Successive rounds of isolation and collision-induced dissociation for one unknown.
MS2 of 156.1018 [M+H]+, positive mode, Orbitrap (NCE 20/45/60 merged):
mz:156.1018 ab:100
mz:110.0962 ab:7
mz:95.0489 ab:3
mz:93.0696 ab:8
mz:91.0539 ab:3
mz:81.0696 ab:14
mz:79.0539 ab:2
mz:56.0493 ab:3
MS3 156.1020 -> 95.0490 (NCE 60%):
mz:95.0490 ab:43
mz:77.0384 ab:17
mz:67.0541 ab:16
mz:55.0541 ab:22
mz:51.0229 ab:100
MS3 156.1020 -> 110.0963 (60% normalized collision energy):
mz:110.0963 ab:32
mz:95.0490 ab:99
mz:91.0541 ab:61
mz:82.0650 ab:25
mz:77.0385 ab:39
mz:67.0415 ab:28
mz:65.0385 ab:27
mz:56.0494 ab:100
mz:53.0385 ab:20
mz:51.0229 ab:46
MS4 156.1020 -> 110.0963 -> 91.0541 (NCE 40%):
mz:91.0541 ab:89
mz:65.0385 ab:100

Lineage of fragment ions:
C8H14NO2+ -(C2H7NO)-> C6H7O+
C8H14NO2+ -(CH2O2)-> C7H12N+ -(H5N)-> C7H7+
Molecular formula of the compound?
C8H13NO2
Structure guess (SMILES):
O=C(O)C12CCC(CC1)NC2
